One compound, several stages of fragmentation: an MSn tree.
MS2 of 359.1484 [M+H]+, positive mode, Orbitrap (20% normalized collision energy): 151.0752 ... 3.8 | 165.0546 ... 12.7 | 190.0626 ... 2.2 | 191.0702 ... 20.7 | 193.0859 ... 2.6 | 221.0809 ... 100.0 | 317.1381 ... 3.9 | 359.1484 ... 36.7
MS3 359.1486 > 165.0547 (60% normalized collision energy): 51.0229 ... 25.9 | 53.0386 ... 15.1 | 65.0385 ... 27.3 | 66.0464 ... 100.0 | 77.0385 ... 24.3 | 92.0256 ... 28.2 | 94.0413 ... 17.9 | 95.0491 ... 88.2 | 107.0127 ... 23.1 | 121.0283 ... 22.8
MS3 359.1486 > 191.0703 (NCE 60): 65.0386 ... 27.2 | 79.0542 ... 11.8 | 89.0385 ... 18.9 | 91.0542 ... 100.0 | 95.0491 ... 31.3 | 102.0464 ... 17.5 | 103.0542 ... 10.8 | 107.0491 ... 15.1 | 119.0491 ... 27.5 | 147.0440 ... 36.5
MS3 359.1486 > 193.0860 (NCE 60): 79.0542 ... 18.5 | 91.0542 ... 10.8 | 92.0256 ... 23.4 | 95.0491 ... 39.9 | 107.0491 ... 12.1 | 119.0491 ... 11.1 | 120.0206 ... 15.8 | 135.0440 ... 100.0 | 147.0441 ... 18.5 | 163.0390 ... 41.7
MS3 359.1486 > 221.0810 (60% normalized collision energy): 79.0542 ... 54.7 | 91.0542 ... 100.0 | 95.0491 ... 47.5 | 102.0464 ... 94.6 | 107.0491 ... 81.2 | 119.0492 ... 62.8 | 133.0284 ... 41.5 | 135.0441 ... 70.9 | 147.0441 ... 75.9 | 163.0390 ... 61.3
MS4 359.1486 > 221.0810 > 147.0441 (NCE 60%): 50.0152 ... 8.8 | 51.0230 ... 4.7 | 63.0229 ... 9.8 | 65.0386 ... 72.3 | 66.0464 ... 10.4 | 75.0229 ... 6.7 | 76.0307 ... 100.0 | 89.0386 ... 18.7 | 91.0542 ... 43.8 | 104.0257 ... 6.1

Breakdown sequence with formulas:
C20H23O6+ -(C11H14O3)-> C9H9O3+
C20H23O6+ -(C9H12O3)-> C11H11O3+
C20H23O6+ -(C9H10O3)-> C11H13O3+
C20H23O6+ -(C8H10O2)-> C12H13O4+ -(C3H6O2)-> C9H7O2+
Q: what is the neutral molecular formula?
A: C20H22O6
Q: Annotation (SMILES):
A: COc1cc(C(=O)C=Cc2cc(OC)c(OC)c(OC)c2)ccc1OC
Q: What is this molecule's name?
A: MD2-IN-1
